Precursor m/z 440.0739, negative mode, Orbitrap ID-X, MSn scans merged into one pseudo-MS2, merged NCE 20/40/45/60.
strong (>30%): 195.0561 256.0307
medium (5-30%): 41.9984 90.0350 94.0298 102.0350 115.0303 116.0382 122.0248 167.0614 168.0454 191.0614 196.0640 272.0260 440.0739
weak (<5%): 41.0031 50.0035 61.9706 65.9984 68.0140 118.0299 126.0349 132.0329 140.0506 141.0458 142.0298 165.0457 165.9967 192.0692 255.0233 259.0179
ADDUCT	[M-H]-
FORMULA	C21H19N3O4S2
GROUPS	aniline nitrogen, sulfonamide, benzene ring
SMILES	Cc1ccc(C)c(NS(=O)(=O)c2ccc(NC3=NS(=O)(=O)c4ccccc43)cc2)c1
